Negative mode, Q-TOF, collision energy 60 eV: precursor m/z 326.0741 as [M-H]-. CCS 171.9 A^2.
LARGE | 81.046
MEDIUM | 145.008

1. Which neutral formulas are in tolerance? C14H18ClN3O2S (+1.7 ppm), C13H20Cl2FNO3 (+2.9 ppm), C12H14FN5O3S (+3.8 ppm), C12H9N9O3 (-4.5 ppm), C17H14FN3OS (-8.5 ppm); 70 CHNOPSFCl formulas within 10 ppm
2. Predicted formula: C14H18ClN3O2S
3. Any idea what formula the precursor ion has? C14H17ClN3O2S-
4. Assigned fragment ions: 145.008 C4H5N2O2S-, 81.046 C4H5N2-
5. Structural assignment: CC(C)C(NS(=O)(=O)c1cnn(C)c1)c1ccc(Cl)cc1
